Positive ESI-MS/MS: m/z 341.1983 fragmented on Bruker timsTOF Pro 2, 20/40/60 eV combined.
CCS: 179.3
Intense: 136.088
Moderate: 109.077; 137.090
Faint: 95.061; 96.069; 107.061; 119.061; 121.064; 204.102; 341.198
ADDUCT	[M+H]+
FRAGMENTS	136.088 C7H10N3+
FORMULA	C19H24N4O2
SMILES	CN(C)c1ncc(CN2CCCC2c2cccc3c2OCCO3)cn1
